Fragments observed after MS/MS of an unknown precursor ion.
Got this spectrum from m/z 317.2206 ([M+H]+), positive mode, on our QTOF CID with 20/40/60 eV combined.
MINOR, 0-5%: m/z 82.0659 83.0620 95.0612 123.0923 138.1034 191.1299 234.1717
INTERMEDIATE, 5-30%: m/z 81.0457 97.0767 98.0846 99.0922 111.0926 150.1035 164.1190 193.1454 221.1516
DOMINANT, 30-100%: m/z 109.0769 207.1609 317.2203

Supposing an [M+H]+ ion, M works out to 317.2206 - 1.0073 = 316.2133 Da.
Accurate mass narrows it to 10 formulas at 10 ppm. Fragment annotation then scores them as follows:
C12H25FN8O -0.7 ppm, 94%
C15H24N8 +2.9 ppm, 99%
C12H28N8S -7.7 ppm, 94%
Fragments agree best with C15H24N8, which has 8 rings plus double bonds and a +2.9 ppm error.
Given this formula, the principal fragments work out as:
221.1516 C10H17N6+, loss of C5H8N2
207.1609 C11H19N4+, loss of C4H6N4
150.1035 C8H12N3+, loss of C7H13N5
111.0926 C6H11N2+, loss of C9H14N6
109.0769 C6H9N2+, loss of C9H16N6
99.0922 C5H11N2+, loss of C10H14N6
98.0846 C5H10N2+, loss of C10H15N6
97.0767 C5H9N2+, loss of C10H16N6
81.0457 C4H5N2+, loss of C11H20N6
Structural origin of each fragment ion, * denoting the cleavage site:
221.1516 *CN1CCN(Cc2nnnn2C2CC2)CC1
207.1609 *CN1CCN(Cc2nccn2CC)CC1
111.0926 *Cc1nccn1CC
109.0769 *Cc1nccn1CC
The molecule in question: 1-[(1-cyclopropyl-1H-1,2,3,4-tetrazol-5-yl)methyl]-4-[(1-ethyl-1H-imidazol-2-yl)methyl]piperazine (C15H24N8), SMILES CCn1ccnc1CN1CCN(Cc2nnnn2C2CC2)CC1.
